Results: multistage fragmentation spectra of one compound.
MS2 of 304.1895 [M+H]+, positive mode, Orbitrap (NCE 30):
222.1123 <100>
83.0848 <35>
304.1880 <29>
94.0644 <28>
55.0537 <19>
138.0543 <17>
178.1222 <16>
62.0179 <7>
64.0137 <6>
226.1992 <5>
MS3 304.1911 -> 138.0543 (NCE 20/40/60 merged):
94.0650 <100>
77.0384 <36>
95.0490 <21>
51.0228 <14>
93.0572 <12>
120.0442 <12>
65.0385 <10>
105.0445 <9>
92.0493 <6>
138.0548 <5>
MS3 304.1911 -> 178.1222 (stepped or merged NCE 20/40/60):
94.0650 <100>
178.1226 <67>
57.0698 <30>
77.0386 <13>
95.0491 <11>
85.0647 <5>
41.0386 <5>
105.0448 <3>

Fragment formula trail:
C18H26NO3+ -(C11H18O)-> C7H8NO2+
C18H26NO3+ -(C7H10O2)-> C11H16NO+
FORMULA: C18H25NO3
NAME: cyclohexyl 4-(pentanoylamino)benzoate
SMILES: C(CCC)C(=O)Nc1ccc(C(=O)OC2CCCCC2)cc1
